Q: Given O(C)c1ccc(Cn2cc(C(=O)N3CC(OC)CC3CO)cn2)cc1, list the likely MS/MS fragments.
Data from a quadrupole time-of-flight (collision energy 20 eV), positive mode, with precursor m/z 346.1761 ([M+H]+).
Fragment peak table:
82.066 (I=5)
114.092 (I=82)
121.066 (I=76)
215.082 (I=94)
328.166 (I=7)
346.177 (I=100)
